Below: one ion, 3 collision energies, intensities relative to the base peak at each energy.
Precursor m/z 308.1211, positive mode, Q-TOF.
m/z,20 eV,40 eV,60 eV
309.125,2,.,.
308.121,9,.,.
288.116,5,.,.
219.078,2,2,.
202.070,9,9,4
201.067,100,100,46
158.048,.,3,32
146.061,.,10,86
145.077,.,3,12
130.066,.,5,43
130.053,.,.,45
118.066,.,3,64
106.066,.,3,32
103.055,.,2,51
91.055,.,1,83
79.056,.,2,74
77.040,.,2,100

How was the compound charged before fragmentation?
[M+H]+
Interpreted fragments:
201.067 C11H9N2O2+, 158.048 C9H6N2O+, 118.066 C5H9FNO+
Determine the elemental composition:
C15H15F2N3O2
In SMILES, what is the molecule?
Cc1ccc(-n2[nH]c(C(=O)NC3CC3C(F)F)cc2=O)cc1
